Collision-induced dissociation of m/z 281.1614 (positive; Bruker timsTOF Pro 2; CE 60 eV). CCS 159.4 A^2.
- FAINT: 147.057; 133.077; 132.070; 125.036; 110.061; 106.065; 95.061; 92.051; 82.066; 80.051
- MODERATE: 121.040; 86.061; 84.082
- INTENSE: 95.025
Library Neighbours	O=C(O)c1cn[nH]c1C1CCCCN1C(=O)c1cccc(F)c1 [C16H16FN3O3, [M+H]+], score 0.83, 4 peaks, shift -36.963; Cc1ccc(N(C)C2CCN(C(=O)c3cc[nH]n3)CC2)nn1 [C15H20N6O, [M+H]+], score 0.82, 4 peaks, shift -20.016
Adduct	[M+H]+
Candidate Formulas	C13H20N4O3 (+2.1 ppm), C12H25ClN2O3 (-4.5 ppm), C13H20F4N2 (-7.6 ppm); 12 CHNOPSFCl formulas within 10 ppm
Formula	C13H20N4O3
Fragments	121.040 C6H5N2O+; 95.025 C4H3N2O+; 86.061 C4H8NO+; 84.082 C5H10N+
Groups	carboxylic acid, urea, piperidine, pyrazole
Smiles	CCN(C)C(=O)N1CCC(n2ccc(C(=O)O)n2)CC1
